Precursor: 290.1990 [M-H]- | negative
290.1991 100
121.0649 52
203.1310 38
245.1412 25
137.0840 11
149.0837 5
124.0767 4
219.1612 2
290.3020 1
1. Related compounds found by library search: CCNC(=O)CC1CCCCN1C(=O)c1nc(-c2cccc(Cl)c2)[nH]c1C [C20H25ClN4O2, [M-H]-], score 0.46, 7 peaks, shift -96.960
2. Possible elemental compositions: C15H25N5O (+1.3 ppm), C12H26FN5O2 (-2.7 ppm), C14H29NO5 (+5.8 ppm); 6 CHNOPSFCl formulas within 10 ppm
3. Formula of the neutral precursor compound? C15H25N5O
4. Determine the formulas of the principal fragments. 245.1412 C13H17N4O-; 203.1310 C11H15N4-; 149.0837 C7H9N4-; 137.0840 C6H9N4-; 121.0649 C8H9O-
5. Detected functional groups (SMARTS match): amide; tertiary amine; piperidine
6. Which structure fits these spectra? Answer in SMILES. CCNC(=O)CC1CCCCN1Cc1nc(C2CC2)n[nH]1
7. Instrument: Bruker timsTOF Pro 2
8. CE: 20/40/60 eV combined
9. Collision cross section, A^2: 172.5
